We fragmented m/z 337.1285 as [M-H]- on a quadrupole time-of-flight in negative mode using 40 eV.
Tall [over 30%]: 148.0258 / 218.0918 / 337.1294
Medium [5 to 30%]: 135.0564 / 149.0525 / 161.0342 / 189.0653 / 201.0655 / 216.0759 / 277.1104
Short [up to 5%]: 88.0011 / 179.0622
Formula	C16H17F3N4O
Groups	amide; pyridine; piperidine; imidazole; trifluoromethyl
Smiles	Cc1ncccc1C(=O)N1CCCC(c2ncc(C(F)(F)F)[nH]2)C1
Name	2-methyl-3-{3-[5-(trifluoromethyl)-1H-imidazol-2-yl]piperidine-1-carbonyl}pyridine
